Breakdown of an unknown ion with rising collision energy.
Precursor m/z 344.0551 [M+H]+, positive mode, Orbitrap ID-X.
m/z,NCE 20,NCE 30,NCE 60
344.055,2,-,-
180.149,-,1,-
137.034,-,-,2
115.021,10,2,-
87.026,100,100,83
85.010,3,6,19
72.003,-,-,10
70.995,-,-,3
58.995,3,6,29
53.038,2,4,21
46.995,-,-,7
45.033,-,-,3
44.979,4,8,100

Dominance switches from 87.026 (C4H7S+) to 44.979 (CHS+) across the collision energy range.
{"fragments": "87.026 C4H7S+; 85.010 C4H5S+; 58.995 C2H3S+; 53.038 C4H5+; 44.979 CHS+", "formula": "C15H12F3NO3S", "smiles": "FC(F)(F)c1cc(=O)c2cc(NC(=O)C3(SC)CC3)ccc2o1"}
